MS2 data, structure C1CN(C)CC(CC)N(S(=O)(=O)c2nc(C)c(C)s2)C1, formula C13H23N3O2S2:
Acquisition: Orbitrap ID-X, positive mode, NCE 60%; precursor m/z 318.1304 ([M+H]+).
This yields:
{42.0337, 12}
{44.0493, 14}
{53.0384, 13}
{56.0493, 13}
{57.0571, 9}
{58.0649, 100}
{70.0648, 60}
{70.9947, 8}
{72.0804, 98}
{82.0648, 8}
{84.0805, 32}
{86.0961, 15}
{98.0836, 8}
{98.0961, 41}
{99.0914, 8}
{112.0992, 14}
{113.1070, 11}
{114.0369, 37}
{126.0369, 13}
{193.9939, 14}
